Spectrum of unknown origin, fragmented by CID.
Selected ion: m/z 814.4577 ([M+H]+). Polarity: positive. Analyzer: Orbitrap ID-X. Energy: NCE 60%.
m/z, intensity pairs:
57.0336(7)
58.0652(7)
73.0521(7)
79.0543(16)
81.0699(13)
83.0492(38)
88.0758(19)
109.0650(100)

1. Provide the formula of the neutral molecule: C41H67NO15
2. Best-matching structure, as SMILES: CCC(=O)OC1CC(=O)OC(C)CC=CC=CC(O)C(C)CC(CC=O)C(OC2OC(C)C(OC3CC(C)(O)C(OC(=O)CC)C(C)O3)C(N(C)C)C2O)C1OC
3. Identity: Midecamycin
